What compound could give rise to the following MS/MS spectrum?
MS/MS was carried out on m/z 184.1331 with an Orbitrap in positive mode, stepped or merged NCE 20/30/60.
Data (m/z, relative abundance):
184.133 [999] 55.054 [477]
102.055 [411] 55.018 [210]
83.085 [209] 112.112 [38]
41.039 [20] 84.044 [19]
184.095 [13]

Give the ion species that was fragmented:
[M+H]+
exact_mass_neutral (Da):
183.1259
Determine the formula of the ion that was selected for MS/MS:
C10H18NO2+
Can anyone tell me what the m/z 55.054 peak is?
C4H7+
Assign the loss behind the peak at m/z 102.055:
C6H10
Composition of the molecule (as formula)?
C10H17NO2
What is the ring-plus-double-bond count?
3
In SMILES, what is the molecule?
O=C(O)C1CN(C2CCCCC2)C1
Name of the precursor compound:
1-cyclohexylazetidine-3-carboxylic acid
